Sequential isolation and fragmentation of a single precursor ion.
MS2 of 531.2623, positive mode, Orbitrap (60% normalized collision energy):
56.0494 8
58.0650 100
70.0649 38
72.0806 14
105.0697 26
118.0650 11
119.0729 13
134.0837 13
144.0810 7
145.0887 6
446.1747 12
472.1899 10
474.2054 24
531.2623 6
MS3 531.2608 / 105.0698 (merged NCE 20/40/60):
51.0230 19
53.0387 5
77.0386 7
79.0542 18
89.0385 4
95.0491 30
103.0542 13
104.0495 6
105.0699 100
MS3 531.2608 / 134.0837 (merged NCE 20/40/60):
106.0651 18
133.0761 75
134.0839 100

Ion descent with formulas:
C31H31N8O+, minus C23H22N8O gives C8H9+
C31H31N8O+, minus C23H21N6O gives C8H10N2+
{"adduct": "[M+H]+", "formula": "C31H30N8O", "smiles": "c1ccc2c(c1)nc1n(-c3c(C)cccc3C)c(=O)c3cnc(Nc4ccc(N5CCN(C)CC5)cc4)nc3n21", "name": "Lck Inhibitor"}
